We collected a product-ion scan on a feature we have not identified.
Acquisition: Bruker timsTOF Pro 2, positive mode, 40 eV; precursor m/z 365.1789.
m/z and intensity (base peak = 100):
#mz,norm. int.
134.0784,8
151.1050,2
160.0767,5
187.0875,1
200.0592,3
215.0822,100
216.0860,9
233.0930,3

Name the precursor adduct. [M+H]+
exact_mass_neutral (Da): 364.1711
Identify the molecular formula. C18H22F2N4O2
Which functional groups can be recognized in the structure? amide, methoxy, tertiary amine, benzene ring, pyrrolidine, imidazole
Translate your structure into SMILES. COc1cccc(-c2nc(C(=O)NC3CCN(CC(F)F)C3)c(C)[nH]2)c1
